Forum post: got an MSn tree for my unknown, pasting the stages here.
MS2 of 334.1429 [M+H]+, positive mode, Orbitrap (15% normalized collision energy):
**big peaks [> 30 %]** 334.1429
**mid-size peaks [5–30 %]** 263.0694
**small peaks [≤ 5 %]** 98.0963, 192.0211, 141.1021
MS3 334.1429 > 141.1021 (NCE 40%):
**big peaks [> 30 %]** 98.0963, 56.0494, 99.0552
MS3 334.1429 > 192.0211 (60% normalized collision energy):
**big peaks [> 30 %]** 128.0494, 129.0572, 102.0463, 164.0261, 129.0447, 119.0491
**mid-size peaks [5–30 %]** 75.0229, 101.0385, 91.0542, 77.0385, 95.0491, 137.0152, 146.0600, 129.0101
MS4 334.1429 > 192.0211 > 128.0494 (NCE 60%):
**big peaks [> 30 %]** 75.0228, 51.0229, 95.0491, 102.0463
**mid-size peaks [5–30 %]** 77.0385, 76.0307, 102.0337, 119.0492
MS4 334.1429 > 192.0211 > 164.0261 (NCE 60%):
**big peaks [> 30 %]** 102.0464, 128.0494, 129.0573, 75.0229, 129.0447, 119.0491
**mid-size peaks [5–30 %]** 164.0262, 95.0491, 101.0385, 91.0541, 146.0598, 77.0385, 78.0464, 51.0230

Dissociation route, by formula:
C16H21ClN5O+ -(C9H8ClN3)-> C7H13N2O+
Formula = C16H20ClN5O
Smiles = Cc1c(C(=O)NCCN2CCCC2)nnn1-c1cccc(Cl)c1
